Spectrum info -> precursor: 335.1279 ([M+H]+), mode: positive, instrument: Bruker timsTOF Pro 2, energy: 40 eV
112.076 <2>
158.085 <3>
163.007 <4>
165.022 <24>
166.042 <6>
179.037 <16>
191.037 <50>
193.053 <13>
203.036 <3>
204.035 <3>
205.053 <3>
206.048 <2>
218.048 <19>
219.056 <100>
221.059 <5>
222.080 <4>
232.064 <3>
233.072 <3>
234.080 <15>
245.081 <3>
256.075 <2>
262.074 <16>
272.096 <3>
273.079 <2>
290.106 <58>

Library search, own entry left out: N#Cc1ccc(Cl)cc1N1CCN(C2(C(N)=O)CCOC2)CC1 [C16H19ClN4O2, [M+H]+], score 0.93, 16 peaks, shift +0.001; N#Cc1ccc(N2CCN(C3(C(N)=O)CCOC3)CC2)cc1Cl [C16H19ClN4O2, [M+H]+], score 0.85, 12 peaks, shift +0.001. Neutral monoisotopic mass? 334.1197. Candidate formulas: C21H18O4 (+0.3 ppm), C16H19ClN4O2 (+2.9 ppm), C8H20F2N6O4S (-8.6 ppm); 77 CHNOPSFCl formulas within 10 ppm. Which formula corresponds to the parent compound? C16H19ClN4O2. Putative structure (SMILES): N#Cc1c(Cl)cccc1N1CCN(C2(C(N)=O)CCOC2)CC1.
